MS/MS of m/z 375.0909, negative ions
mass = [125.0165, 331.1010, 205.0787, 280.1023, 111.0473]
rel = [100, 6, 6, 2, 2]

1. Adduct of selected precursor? [M-H]-
2. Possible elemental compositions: C19H18ClFN2O3 (-2.2 ppm), C14H27Cl2O5P (+2.3 ppm), C20H22ClO3P (-3.5 ppm), C16H17F4N2O2P (+4.8 ppm), C20H18F2O3S (+9.9 ppm); 150 CHNOPSFCl formulas within 10 ppm
3. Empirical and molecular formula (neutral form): C19H18ClFN2O3
4. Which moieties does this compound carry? carboxylic acid, lactam, tertiary amine, benzene ring, aryl fluoride, aryl chloride
5. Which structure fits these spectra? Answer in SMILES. CN(Cc1cccc(C(=O)O)c1Cl)C1CCN(c2ccccc2F)C1=O
6. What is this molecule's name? 2-chloro-3-({[1-(2-fluorophenyl)-2-oxopyrrolidin-3-yl](methyl)amino}methyl)benzoic acid
7. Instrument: Bruker timsTOF Pro 2
8. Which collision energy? 20 eV
9. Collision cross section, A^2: 184.8
